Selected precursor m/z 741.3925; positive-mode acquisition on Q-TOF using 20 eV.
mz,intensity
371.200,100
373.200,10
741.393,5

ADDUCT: [2M+H]+
FORMULA: C18H30N2O4S
